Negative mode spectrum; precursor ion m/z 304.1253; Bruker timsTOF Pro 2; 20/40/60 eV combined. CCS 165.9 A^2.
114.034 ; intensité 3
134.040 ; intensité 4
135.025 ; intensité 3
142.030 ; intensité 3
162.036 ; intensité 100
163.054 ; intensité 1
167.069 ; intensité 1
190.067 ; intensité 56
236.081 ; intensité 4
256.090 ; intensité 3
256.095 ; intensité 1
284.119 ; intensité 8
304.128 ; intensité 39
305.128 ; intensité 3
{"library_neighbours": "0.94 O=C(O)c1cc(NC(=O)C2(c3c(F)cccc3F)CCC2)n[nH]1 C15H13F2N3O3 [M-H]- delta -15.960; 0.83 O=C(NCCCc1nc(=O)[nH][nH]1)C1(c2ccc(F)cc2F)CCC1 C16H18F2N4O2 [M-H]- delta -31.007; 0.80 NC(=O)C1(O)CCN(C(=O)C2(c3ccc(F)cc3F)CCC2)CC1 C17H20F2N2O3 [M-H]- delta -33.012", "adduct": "[M-H]-", "formula": "C16H17F2N3O", "groups": "amide, benzene ring, pyrazole, aryl fluoride", "smiles": "O=C(NCCc1cn[nH]c1)C1(c2c(F)cccc2F)CCC1"}
